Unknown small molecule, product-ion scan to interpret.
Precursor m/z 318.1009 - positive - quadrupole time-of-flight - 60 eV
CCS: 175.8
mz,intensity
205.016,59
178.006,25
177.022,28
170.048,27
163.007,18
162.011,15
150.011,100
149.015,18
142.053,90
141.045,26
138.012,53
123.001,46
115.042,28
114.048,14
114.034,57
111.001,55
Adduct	[M+H]+
Formula	C16H16ClN3O2
Smiles	C1N(C(=O)c2cnn(-c3ccccc3Cl)c2)CC2CC12CO
